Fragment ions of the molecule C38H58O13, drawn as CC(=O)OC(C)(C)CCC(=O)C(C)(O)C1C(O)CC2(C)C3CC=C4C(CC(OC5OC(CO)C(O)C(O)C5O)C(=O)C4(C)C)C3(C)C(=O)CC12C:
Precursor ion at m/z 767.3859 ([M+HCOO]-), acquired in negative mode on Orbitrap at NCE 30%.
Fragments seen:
large, over 30%:
59.013
medium, 5 to 30%:
71.014 87.008 89.024 101.024 113.024 119.035 129.019 159.029 161.045 191.107 481.293
small, up to 5%:
73.029 165.091 179.055 661.360
